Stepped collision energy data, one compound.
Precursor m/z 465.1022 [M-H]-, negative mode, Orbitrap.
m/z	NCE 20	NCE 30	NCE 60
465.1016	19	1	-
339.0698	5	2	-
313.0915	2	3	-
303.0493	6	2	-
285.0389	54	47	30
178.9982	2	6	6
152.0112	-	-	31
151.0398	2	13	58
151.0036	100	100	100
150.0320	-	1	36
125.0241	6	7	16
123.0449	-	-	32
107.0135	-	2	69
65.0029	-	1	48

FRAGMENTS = 285.0389 C15H9O6-; 152.0112 C7H4O4-; 151.0398 C8H7O3-; 151.0036 C7H3O4-; 150.0320 C8H6O3-; 125.0241 C6H5O3-; 123.0449 C7H7O2-; 107.0135 C6H3O2-
FORMULA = C21H22O12
CLASS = Phenylpropanoids and polyketides > Flavonoids > Flavonoid glycosides
NP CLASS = Shikimates and Phenylpropanoids > Flavonoids > Dihydroflavonols
SMILES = c1(C2Oc3cc(O)cc(O)c3C(=O)C2OC2OC(CO)C(O)C(O)C2O)ccc(O)c(O)c1
NAME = Taxifolin-3-glucoside
